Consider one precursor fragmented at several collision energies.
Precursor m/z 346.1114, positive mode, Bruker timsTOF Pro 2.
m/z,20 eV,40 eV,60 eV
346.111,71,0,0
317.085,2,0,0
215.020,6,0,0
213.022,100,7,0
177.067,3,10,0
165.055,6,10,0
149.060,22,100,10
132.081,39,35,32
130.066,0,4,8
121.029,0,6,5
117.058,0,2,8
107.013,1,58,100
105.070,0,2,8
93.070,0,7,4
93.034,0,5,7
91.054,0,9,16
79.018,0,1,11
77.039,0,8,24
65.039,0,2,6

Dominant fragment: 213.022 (C9H9O4S+) at low energy, 107.013 (C6H3O2+) at high energy.
1. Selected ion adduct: [M+H]+
2. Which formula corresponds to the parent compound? C18H19NO4S
3. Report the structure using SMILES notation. O=S(=O)(c1ccc2c(c1)OCCCO2)N1CCc2ccccc2C1
